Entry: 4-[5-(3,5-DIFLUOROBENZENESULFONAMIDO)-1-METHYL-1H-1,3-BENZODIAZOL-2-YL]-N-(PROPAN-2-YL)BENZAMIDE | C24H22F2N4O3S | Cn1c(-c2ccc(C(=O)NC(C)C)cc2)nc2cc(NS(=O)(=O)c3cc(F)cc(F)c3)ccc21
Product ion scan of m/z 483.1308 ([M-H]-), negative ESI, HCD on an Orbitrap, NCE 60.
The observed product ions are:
low (<5%): 403.1339	468.1055 [C23H18F2N4O3S-]	483.1293 [C24H21F2N4O3S-]. mid (5-30%): 129.0147	292.1313	377.1323. high (>30%): 113.0199	176.9813	404.1431.
